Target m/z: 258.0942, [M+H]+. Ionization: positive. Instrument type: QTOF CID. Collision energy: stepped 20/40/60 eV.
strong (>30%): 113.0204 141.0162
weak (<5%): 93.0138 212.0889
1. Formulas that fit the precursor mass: C12H13F2NO3 (+2.2 ppm), C7H17ClFN5S (-3.1 ppm), C15H12FNO2 (+6.7 ppm); 17 CHNOPSFCl formulas within 10 ppm
2. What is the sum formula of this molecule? C12H13F2NO3
3. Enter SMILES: CCCN(CC(=O)O)C(=O)c1cccc(F)c1F
4. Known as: 2-[1-(2,3-difluorophenyl)-N-propylformamido]acetic acid
